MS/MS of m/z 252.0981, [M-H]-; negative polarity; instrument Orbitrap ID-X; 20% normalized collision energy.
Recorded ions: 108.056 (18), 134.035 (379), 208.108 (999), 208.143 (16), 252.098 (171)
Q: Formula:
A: C11H15N3O4
Q: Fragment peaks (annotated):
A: 208.108 C10H14N3O2-; 134.035 C6H4N3O-
Q: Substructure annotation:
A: carboxylic acid, carbamate, pyrimidine
Q: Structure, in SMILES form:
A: Cc1nc(NC(=O)OC(C)(C)C)ncc1C(=O)O
